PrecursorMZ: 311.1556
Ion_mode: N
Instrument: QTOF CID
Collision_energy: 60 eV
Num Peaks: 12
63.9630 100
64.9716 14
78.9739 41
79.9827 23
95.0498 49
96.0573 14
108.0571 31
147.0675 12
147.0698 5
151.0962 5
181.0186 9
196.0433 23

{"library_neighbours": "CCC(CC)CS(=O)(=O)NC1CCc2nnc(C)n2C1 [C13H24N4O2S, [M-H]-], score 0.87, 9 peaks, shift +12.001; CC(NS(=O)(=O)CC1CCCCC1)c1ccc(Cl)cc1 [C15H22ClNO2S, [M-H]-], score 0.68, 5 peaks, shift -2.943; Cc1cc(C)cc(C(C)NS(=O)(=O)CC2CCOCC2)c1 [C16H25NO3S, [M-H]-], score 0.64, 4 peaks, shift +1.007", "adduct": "[M-H]-", "neutral_mass": "312.1620", "candidate_formulas": "C14H30ClO3P (+2.5 ppm), C14H24N4O2S (+2.8 ppm), C11H20N8O3 (-9.5 ppm), C14H21FN4O3 (+10.0 ppm); 28 CHNOPSFCl formulas within 10 ppm", "formula": "C14H24N4O2S", "fragments": "181.0186 C6H5N4OS-, 108.0571 C5H6N3-, 96.0573 C4H6N3-, 79.9827 H2NO2S-, 78.9739 HNO2S-, 64.9716 HO2S-, 63.9630 O2S-", "smiles": "C1CCCCC1CS(=O)(=O)NC1CCc2nnc(C)n2C1"}
